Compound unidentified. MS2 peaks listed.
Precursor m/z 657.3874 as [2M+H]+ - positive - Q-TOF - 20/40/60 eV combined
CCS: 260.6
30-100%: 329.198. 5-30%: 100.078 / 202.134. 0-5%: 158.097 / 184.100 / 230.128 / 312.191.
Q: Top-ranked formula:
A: C18H24N4O2
Q: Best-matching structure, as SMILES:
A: c1nn(-c2cc(C)ccc2C)c(C)c1NC(=O)C1CC(OC)CN1
Q: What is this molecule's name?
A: (2R,4R)-N-[1-(2,5-dimethylphenyl)-5-methyl-1H-pyrazol-4-yl]-4-methoxypyrrolidine-2-carboxamide
